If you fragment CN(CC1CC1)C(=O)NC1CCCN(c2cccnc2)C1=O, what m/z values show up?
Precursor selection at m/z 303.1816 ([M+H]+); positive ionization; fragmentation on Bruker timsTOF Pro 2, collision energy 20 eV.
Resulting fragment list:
218.093 999 C11H12N3O2+
303.182 697 C16H23N4O2+
192.114 91 C10H14N3O+
86.097 88 C5H12N+
246.161 81 C14H20N3O+
112.076 47 C6H10NO+
147.093 41 C9H11N2+
